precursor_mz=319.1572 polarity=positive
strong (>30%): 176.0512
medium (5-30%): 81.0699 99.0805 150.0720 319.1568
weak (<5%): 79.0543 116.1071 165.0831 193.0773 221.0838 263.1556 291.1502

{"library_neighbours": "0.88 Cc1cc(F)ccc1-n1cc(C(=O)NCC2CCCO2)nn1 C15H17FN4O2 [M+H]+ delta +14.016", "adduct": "[M+H]+", "neutral_mass": "318.1492", "formula": "C16H19FN4O2", "smiles": "Cc1cc(F)cc(-n2cc(C(=O)NC3CCCOCC3)nn2)c1", "instrument": "Bruker timsTOF Pro 2", "collision_energy": "20 eV", "ccs": "179.4"}
